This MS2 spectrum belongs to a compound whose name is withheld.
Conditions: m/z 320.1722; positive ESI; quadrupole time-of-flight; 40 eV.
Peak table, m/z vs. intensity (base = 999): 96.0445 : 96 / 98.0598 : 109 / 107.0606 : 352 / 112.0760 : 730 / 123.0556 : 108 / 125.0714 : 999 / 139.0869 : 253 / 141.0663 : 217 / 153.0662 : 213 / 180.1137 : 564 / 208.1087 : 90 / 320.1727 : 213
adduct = [M+H]+
formula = C15H21N5O3
smiles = Cn1c(CN2CCOC(Cn3cccn3)C2)cc(=O)n(C)c1=O
name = 1,3-dimethyl-6-({2-[(1H-pyrazol-1-yl)methyl]morpholin-4-yl}methyl)-1,2,3,4-tetrahydropyrimidine-2,4-dione
